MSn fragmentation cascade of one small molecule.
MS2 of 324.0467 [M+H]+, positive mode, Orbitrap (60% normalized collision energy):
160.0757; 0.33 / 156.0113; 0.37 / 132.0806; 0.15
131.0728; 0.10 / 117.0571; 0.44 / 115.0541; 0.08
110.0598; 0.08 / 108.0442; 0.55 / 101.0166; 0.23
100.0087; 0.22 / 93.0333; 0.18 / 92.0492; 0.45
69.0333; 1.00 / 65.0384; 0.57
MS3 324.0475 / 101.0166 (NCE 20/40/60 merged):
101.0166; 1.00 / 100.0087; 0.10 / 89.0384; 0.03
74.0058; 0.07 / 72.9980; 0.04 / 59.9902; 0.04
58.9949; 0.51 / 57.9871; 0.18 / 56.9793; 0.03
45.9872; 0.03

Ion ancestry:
C13H14N3O3S2+, minus C10H9NO3S gives C3H5N2S+
Formula: C13H13N3O3S2
Smiles: O=C(Nc1ccc(S(=O)(=O)Nc2nccs2)cc1)C1CC1
Name: N-[4-(1,3-thiazol-2-ylsulfamoyl)phenyl]cyclopropanecarboxamide
